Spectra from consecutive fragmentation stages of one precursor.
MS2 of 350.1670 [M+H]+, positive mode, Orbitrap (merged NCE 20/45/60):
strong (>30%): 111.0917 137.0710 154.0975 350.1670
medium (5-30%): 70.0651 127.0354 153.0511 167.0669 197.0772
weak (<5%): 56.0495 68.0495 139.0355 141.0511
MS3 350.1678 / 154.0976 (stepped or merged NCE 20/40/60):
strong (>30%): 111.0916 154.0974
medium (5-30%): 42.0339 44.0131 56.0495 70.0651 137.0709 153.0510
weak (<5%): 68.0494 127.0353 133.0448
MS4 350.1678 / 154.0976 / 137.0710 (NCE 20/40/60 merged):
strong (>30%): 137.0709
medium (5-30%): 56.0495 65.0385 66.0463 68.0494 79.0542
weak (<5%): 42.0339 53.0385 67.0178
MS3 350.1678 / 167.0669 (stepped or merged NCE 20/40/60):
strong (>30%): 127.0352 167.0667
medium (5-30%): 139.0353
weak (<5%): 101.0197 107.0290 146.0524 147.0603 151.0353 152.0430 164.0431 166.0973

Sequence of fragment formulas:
C18H22F2N3O2+, minus C11H10F2O gives C7H12N3O+, minus H3N gives C7H9N2O+
C18H22F2N3O2+, minus C8H13N3O2 gives C10H9F2+
Formula: C18H21F2N3O2
Smiles: Cc1nn(C)c(C)c1C(=O)NC1(c2ccc(F)cc2F)CCOCC1
